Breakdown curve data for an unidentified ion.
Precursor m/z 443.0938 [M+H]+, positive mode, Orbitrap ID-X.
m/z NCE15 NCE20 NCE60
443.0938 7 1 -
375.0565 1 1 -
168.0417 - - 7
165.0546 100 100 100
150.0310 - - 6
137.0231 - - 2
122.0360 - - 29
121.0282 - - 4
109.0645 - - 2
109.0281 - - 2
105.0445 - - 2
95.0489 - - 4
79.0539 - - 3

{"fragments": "165.0546 C9H9O3+", "formula": "C21H19ClN4O3S", "smiles": "COc1cccc(C(=O)N(CCn2cccn2)c2nc3c(Cl)cccc3s2)c1OC"}
